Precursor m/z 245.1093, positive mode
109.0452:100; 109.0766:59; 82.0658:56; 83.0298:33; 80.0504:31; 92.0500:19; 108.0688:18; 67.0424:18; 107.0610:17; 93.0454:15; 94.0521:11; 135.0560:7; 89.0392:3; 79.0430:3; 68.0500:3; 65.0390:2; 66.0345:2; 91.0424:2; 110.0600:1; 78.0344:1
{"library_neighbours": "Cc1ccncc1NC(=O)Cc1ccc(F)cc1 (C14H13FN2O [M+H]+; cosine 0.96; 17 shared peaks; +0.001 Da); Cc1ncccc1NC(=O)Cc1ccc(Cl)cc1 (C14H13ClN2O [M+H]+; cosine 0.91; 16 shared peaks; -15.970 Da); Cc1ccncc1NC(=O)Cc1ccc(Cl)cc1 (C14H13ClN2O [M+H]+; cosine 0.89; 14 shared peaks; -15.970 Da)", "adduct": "[M+H]+", "neutral_mass": "244.1012", "formula": "C14H13FN2O", "fragments": "109.0452 C7H6F+; 94.0521 C5H6N2+; 92.0500 C6H6N+", "diagnostic_ions": "109.0452 = fluorobenzyl", "smiles": "Cc1ncccc1NC(=O)Cc1ccc(F)cc1", "instrument": "Bruker timsTOF Pro 2", "collision_energy": "60 eV"}
